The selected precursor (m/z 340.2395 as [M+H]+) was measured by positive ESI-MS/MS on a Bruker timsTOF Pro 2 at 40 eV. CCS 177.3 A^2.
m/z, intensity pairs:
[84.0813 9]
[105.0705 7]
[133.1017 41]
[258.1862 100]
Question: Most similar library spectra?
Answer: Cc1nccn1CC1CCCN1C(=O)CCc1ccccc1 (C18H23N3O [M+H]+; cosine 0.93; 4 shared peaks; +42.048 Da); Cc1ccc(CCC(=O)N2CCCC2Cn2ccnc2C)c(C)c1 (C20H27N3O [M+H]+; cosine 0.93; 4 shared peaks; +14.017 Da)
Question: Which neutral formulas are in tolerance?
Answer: C18H30FN3O2 (+0.1 ppm), C19H34NO2P (-1.5 ppm), C21H29N3O (+3.4 ppm); 17 CHNOPSFCl formulas within 10 ppm
Question: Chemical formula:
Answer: C21H29N3O
Question: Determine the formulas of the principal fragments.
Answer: 258.1862 C17H24NO+, 133.1017 C10H13+, 84.0813 C5H10N+
Question: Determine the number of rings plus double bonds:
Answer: 9
Question: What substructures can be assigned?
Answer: amide; benzene ring; pyrrolidine; imidazole
Question: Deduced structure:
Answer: Cc1nccn1CC1CCCN1C(=O)CCc1ccc(C(C)C)cc1
